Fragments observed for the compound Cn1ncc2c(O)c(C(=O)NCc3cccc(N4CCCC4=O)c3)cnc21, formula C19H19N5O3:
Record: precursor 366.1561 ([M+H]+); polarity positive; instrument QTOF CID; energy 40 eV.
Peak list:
x = 118.0653 relInt = 3 | x = 146.0966 relInt = 11 | x = 174.0917 relInt = 100 | x = 176.0458 relInt = 11
CCS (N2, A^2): 180.8
